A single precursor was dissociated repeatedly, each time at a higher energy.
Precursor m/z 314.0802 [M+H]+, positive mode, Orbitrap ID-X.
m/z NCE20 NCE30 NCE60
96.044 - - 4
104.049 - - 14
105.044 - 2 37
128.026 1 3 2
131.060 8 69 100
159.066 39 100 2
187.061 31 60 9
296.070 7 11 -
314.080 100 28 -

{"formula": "C15H12ClN5O", "smiles": "O=C(Cc1nc(-c2ccccn2)n[nH]1)Nc1ccc(Cl)cc1"}
